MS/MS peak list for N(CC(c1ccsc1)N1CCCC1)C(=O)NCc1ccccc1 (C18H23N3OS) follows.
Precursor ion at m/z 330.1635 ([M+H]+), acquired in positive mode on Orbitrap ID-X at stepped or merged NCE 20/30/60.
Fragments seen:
72.080, 0.05
91.054, 0.13
93.057, 0.13
97.010, 0.09
99.026, 0.18
126.037, 1.00
197.111, 0.08
199.057, 0.02
216.084, 0.04
259.090, 0.43
330.163, 0.18
